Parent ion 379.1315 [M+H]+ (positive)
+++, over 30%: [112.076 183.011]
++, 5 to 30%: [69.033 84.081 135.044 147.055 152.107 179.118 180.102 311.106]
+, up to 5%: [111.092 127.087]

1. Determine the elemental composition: C18H22N2O5S
2. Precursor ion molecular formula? C18H23N2O5S+
3. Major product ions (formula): 183.011 C8H7O3S+; 152.107 C9H14NO+; 112.076 C6H10NO+
4. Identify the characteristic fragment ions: 84.081 = tetrahydropyridinium (piperidine type)
5. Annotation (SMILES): O=C(NS(=O)(=O)c1ccc2c(c1)CCO2)C1CCN(C(=O)C2CC2)CC1
6. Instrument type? Orbitrap ID-X
7. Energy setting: NCE 30%
